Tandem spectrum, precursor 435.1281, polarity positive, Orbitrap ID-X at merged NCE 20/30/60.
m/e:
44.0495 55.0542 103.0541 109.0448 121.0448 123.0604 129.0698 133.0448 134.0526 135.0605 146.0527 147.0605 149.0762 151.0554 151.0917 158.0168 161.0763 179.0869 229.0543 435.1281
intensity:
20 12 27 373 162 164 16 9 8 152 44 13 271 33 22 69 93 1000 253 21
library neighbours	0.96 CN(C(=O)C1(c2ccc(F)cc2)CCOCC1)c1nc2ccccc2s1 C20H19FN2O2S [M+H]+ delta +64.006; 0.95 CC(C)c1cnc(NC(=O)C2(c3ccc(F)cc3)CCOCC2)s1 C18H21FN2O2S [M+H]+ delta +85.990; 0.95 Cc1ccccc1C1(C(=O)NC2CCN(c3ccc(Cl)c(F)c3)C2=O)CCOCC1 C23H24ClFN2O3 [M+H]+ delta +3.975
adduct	[M+H]+
candidate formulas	C22H21ClF2N2O3 (-0.1 ppm), C15H15FN10O5 (-0.6 ppm), C15H18ClF3N8O2 (+3.4 ppm); 137 CHNOPSFCl formulas within 5 ppm
formula	C22H21ClF2N2O3
fragments	229.0543 C10H11ClFN2O+; 179.0869 C11H12FO+; 161.0763 C11H10F+; 149.0762 C10H10F+; 135.0605 C9H8F+; 123.0604 C8H8F+; 121.0448 C8H6F+; 109.0448 C7H6F+
smiles	O=C1C(NC(=O)C2(c3ccc(F)cc3)CCOCC2)CCN1c1ccc(Cl)c(F)c1
